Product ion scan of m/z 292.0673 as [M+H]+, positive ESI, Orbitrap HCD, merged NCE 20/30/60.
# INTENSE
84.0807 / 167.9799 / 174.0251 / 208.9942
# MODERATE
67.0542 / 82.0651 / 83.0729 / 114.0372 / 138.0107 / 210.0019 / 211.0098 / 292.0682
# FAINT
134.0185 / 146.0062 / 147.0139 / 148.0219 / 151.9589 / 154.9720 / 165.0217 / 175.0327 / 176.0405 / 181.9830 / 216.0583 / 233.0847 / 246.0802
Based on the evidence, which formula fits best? C14H14ClN3S
Best-matching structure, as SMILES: Clc1ccc(-c2csc(NN=C3CCCC3)n2)cc1
What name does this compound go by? CPTH2
